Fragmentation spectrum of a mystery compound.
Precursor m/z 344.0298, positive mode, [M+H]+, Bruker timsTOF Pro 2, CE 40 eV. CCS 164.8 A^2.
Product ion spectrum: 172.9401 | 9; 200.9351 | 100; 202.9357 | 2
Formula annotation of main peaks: 200.9351 C7H3BrFO+, 172.9401 C6H3BrF+
Which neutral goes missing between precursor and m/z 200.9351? C7H13NO2
Based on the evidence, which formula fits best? C14H15BrFNO3
Equivalents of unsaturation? 7
functional_groups: carboxylic acid; amide; benzene ring; aryl fluoride; aryl bromide
In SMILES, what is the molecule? CC(CN(C(=O)c1cc(Br)ccc1F)C1CC1)C(=O)O
